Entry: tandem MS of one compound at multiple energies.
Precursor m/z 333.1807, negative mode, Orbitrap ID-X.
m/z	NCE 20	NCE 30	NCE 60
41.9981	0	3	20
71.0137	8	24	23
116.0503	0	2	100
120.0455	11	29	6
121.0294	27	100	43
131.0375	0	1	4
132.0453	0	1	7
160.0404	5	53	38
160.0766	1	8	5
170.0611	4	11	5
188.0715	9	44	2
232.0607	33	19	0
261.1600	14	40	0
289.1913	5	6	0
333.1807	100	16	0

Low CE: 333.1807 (C18H25N2O4-) most intense. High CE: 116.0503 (C8H6N-) most intense.
Adduct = [M-H]-
Fragments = 261.1600 C15H21N2O2-, 232.0607 C12H10NO4-, 188.0715 C11H10NO2-, 170.0611 C11H8NO-, 160.0404 C9H6NO2-, 120.0455 C7H6NO-, 116.0503 C8H6N-, 71.0137 C3H3O2-
Formula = C18H26N2O4
Class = Amino acids, peptides, and analogues
Smiles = CCCN(CCC)C(=O)C(CCC(=O)O)NC(=O)c1ccccc1
Name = proglumide
